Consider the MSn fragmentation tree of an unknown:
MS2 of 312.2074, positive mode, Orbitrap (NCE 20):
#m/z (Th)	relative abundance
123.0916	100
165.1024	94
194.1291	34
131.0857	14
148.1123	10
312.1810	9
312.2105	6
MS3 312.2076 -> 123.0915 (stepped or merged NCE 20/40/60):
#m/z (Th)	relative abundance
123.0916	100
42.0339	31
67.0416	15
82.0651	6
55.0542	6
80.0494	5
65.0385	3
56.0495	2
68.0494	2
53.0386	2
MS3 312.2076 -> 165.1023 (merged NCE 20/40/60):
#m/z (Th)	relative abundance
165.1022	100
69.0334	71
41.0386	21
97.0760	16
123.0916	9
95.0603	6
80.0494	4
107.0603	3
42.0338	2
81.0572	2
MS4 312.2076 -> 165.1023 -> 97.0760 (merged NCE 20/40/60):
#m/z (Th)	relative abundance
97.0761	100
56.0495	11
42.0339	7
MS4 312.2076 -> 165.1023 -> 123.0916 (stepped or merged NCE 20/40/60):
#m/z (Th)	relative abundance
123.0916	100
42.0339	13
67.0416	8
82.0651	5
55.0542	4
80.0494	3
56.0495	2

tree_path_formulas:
C19H26N3O+ -(C12H15NO)-> C7H11N2+
C19H26N3O+ -(C10H13N)-> C9H13N2O+ -(C4H4O)-> C5H9N2+
C19H26N3O+ -(C10H13N)-> C9H13N2O+ -(C2H2O)-> C7H11N2+
PRECURSOR_TYPE:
[M+H]+
Deduce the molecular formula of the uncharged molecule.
C19H25N3O
Canonical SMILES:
Cc1n[nH]c(C)c1C(C)CC(=O)N1CC(C)C1c1ccccc1
